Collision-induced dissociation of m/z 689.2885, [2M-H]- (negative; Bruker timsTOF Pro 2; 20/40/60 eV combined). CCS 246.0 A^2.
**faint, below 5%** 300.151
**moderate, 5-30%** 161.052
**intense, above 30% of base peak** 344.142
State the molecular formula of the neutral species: C18H20FN3O3
Which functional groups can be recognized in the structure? carboxylic acid; amide; benzene ring; pyrazole; aryl fluoride
Annotation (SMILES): O=C(c1ccn(-c2ccc(F)cc2)n1)N1CCCC(CC(=O)O)CC1
